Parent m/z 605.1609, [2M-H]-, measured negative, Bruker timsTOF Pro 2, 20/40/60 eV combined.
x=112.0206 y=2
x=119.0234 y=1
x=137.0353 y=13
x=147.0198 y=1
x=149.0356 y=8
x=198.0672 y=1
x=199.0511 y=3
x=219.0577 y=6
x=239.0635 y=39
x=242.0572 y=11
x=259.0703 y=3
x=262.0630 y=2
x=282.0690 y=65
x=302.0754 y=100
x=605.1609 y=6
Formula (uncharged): C12H12F3N3O3
Which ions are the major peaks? 302.0754 C12H11F3N3O3-, 242.0572 C12H8N3O3-, 239.0635 C11H9F2N2O2-, 149.0356 C7H5N2O2-, 137.0353 C6H5N2O2-
Rings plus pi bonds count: 7
Present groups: amide; pyridine; pyrrolidine; trifluoromethyl
Tentative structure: NC(=O)C1CN(C(=O)c2cncc(O)c2)CC1C(F)(F)F
Structure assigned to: (3S,4S)-1-(5-hydroxypyridine-3-carbonyl)-4-(trifluoromethyl)pyrrolidine-3-carboxamide
